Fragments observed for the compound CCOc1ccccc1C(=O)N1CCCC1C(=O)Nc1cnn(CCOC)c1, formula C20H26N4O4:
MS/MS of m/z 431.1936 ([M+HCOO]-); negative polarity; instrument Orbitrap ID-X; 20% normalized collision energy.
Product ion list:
peak_mz = 44.998 abundance = 0.273, peak_mz = 172.076 abundance = 0.068 label = C11H10NO-, peak_mz = 357.157 abundance = 0.031 label = C18H21N4O4-, peak_mz = 385.188 abundance = 1.000 label = C20H25N4O4-
